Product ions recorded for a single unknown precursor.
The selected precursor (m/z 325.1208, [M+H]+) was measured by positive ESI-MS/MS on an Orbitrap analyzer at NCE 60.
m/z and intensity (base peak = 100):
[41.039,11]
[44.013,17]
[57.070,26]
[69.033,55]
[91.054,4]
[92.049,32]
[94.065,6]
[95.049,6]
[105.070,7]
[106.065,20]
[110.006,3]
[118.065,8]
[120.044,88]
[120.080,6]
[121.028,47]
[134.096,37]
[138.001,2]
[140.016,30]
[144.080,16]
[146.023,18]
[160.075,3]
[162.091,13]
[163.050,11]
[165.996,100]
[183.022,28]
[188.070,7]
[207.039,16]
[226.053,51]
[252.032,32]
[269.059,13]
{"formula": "C15H20N2O4S", "smiles": "CC(C)(C)NC(=O)c1ccc(N2C(=O)C(C)CS2(=O)=O)cc1", "name": "N-(tert-butyl)-4-(4-methyl-1,1-dioxido-3-oxo-2-isothiazolidinyl)benzamide"}
